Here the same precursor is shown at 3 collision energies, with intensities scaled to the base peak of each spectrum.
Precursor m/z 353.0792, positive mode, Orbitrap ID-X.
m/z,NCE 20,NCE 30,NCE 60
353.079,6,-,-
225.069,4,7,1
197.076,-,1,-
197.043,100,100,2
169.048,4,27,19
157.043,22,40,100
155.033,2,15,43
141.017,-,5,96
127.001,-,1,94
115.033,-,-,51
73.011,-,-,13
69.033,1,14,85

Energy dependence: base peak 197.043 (C10H10FOS+) at low CE -> 157.043 (C6H9N2OS+) at high CE.
- Adduct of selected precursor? [M+H]+
- List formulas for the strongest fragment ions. 197.043 C10H10FOS+, 169.048 C9H10FS+, 157.043 C6H9N2OS+, 155.033 C8H8FS+, 141.017 C7H6FS+, 127.001 C6H4FS+, 115.033 C4H7N2S+, 73.011 C3H5S+
- Neutral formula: C16H17FN2O2S2
- Please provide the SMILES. CC(=O)c1sc(NC(=O)CCCSc2ccc(F)cc2)nc1C
